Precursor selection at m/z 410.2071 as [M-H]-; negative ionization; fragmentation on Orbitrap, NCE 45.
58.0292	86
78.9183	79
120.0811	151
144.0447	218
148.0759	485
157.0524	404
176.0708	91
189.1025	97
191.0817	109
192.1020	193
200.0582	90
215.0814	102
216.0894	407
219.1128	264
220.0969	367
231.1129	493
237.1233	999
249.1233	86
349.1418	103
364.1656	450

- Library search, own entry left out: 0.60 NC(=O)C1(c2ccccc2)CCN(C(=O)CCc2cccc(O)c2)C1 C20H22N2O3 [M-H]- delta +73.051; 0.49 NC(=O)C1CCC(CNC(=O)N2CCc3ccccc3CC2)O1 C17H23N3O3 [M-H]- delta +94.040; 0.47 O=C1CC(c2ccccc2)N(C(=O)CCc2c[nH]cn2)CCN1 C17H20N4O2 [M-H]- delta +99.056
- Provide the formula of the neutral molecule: C23H29N3O4
- Peak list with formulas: 364.1656 C21H22N3O3-; 237.1233 C12H17N2O3-; 231.1129 C13H15N2O2-; 216.0894 C12H12N2O2-; 148.0759 C9H10NO-
- Losses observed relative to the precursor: C2H6O (ethanol) to 364.1656
- What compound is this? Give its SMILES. CCOC(=O)c1c(C)[nH]c(CCC(=O)NCCc2c[nH]c3ccc(OC)cc23)c1C
- Which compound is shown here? ETHYL 5-(2-{[2-(5-METHOXY-1H-INDOL-3-YL)ETHYL]CARBAMOYL}ETHYL)-2,4-DIMETHYL-1H-PYRROLE-3-CARBOXYLATE
